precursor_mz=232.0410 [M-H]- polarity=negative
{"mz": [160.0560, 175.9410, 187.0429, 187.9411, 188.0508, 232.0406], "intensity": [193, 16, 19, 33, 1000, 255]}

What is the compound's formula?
C12H8FNO3
Output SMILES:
O=C(O)c1ccc(=O)n(-c2ccc(F)cc2)c1
Title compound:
1-(4-fluorophenyl)-6-oxo-1,6-dihydropyridine-3-carboxylic acid
Which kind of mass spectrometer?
Orbitrap ID-X
Collision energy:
NCE 15
